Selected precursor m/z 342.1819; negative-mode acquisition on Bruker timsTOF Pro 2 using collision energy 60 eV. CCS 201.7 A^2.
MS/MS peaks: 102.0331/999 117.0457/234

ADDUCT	[M-H]-
FORMULA	C19H25N3O3
SMILES	C1(CO)(C(NC(=O)CNc2ccc(C#N)cc2)C2CC2)CCOCC1
